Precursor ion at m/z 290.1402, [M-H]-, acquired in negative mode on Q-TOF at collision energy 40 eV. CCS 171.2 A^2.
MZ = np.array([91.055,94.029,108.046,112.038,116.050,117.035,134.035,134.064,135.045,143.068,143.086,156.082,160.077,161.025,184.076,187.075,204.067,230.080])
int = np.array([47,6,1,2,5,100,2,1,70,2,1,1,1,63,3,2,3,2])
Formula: C16H21NO4
Smiles: CC(C)OC1(C)CC1NC(=O)Cc1cccc(C(=O)O)c1
